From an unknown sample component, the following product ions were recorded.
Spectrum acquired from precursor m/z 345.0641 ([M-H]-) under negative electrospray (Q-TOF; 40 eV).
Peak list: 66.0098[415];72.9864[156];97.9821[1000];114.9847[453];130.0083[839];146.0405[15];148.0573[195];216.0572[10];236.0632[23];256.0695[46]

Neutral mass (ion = [M-H]-): 345.0641 + 1.0073 = 346.0714 Da.
10 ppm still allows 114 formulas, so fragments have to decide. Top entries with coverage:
C9H19ClN4O6S 0.0 ppm, 100%
C13H13F3N4O2S +0.7 ppm, 100%
C8H16F5N2O5P -0.9 ppm, 100%
C11H10N10O2S +1.4 ppm, 100%
C11H15F4N2O4P +2.4 ppm, 100%
Spectrum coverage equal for C13H13F3N4O2S and C11H10N10O2S. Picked C13H13F3N4O2S, +0.7 ppm, RDBE 8.
Fragments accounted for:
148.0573 C9H7FN-, loss of C4H5F2N3O2S
130.0083 C3H4N3OS-, loss of C10H8F3NO
97.9821 C2N3S-, loss of C11H12F3NO2
72.9864 CHN2S-, loss of C12H11F3N2O2
Putative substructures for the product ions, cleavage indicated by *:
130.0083 *Nc1nnc(OC)s1
97.9821 *Nc1nnc(*)s1
Note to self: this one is COc1nnc(NC(=O)NCc2ccccc2CC(F)(F)F)s1, C13H13F3N4O2S.
